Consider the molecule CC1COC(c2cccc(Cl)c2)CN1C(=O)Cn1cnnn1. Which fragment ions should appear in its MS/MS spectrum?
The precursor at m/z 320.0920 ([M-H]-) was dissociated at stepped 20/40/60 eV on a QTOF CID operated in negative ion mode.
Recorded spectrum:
Abundant, over 30%: m/z 153.0116 [C8H6ClO-]
Less abundant, 5 to 30%: m/z 111.0009 [C6H4Cl-], 141.0107 [C7H6ClO-]
Low abundance, up to 5%: m/z 72.0092
Ion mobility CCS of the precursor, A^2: 178.7
